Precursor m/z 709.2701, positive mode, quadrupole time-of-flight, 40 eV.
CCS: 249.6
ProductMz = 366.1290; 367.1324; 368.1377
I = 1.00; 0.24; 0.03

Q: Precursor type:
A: [2M+Na]+
Q: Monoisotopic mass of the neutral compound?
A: 343.1395
Q: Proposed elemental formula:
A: C17H20F3NO3
